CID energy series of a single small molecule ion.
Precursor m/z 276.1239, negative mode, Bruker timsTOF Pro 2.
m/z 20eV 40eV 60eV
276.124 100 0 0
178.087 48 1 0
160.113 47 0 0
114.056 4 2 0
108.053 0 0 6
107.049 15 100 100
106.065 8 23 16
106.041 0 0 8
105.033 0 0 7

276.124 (C15H18NO4-) is most intense at low collision energy but is overtaken by 107.049 (C7H7O-) at high collision energy.
Precursor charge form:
[M-H]-
Which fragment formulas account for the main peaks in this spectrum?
178.087 C10H12NO2-, 160.113 C11H14N-, 107.049 C7H7O-, 106.065 C7H8N-
Assigned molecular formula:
C15H19NO4
Structure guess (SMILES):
Cc1ccc(OC(C)C(=O)N2CCC(C(=O)O)C2)cc1
